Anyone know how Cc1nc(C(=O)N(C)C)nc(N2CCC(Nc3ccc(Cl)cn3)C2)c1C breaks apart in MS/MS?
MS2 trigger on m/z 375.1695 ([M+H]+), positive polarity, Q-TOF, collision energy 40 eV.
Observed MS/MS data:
> 122.0719 Th, 13 "C6H8N3+"
> 134.0726 Th, 8
> 153.0220 Th, 42 "C7H6ClN2+"
> 163.0986 Th, 30 "C8H11N4+"
> 164.0273 Th, 12 "C9H7ClN+"
> 174.1034 Th, 49 "C10H12N3+"
> 175.1021 Th, 8
> 176.1097 Th, 8
> 181.0534 Th, 100 "C9H10ClN2+"
> 195.1249 Th, 25 "C9H15N4O+"
> 207.1250 Th, 15
> 219.1247 Th, 8 "C11H15N4O+"
> 247.1560 Th, 68 "C13H19N4O+"
> 274.0867 Th, 14 "C13H13ClN5+"
> 302.1182 Th, 20 "C15H17ClN5+"
> 375.1709 Th, 56 "C18H24ClN6O+"
Ion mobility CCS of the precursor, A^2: 188.6
